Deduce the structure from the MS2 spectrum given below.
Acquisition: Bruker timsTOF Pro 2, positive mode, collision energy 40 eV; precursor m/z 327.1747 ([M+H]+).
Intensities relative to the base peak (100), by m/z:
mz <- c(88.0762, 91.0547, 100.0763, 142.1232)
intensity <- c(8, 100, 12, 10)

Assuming [M+H]+, what neutral mass results? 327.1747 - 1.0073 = 326.1674 Da.
Accurate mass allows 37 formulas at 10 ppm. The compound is C16H26N2O3S (+3.1 ppm, 5 rings plus double bonds).
MS2 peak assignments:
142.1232 C8H16NO+, loss of C8H11NO2S
100.0763 C5H10NO+, loss of C11H17NO2S; methylene-morpholinium
91.0547 C7H7+, loss of C9H20N2O3S; benzyl/tropylium
88.0762 C4H10NO+, loss of C12H17NO2S
Give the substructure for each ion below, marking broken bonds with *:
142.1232 *C(C(C)C)N1CCOCC1
100.0763 *C(*)N1CCOCC1
91.0547 *Cc1ccccc1
88.0762 *N1CCOCC1
Match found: C16H26N2O3S / C1CN(C(CNS(=O)(=O)Cc2ccccc2)C(C)C)CCO1
